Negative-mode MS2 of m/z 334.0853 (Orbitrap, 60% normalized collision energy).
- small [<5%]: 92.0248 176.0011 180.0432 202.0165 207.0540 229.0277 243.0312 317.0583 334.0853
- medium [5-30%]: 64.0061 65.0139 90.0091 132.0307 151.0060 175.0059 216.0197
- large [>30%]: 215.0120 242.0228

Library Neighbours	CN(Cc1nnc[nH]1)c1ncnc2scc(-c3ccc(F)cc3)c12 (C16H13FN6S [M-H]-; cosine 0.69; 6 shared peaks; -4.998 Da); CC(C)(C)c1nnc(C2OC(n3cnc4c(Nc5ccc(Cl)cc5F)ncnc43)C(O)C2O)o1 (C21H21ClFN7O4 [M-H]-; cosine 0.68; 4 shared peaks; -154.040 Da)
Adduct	[M-H]-
Candidate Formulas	C16H18NO5P (+0.9 ppm), C15H14FN3O5 (+2.5 ppm), C18H14ClN5 (-3.6 ppm); 36 CHNOPSFCl formulas within 5 ppm
Formula	C18H14ClN5
Fragments	242.0228 C11H5ClN5-, 229.0277 C11H6ClN4-, 132.0307 C5H2N5-
Smiles	Clc1ccc(-n2ncc3c(NCc4ccccc4)ncnc32)cc1
